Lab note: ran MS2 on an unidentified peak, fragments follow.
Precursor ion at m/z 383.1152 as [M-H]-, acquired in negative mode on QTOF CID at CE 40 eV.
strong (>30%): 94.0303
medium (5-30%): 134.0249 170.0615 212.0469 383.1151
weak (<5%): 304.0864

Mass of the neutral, [M-H]- basis: 383.1152 + 1.0073 = 384.1225 Da
There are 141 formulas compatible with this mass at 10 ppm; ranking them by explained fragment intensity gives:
C22H16N4O3 +0.6 ppm, 100%
C16H30Cl2N2S2 -0.7 ppm, 100%
C15H16N10OS -1.2 ppm, 100%
C11H22Cl2F4N6 +1.5 ppm, 100%
Tied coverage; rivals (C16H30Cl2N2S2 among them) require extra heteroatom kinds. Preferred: C22H16N4O3, +0.6 ppm, RDBE 17.
The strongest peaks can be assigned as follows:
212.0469 C11H6N3O2-, loss of C11H9NO
170.0615 C11H8NO-, loss of C11H7N3O2
134.0249 C7H4NO2-, loss of C15H11N3O
94.0303 C5H4NO-, loss of C17H11N3O2
Rough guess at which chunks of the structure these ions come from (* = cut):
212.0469 *C(=O)Nc1ccc(Oc2ncccn2)cc1
170.0615 *c1cccc(Oc2ccncc2)c1
94.0303 *Oc1ccncc1
Pretty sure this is O=C(Nc1ccc(Oc2ncccn2)cc1)c1cccc(Oc2ccncc2)c1 - formula checks out as C22H16N4O3.
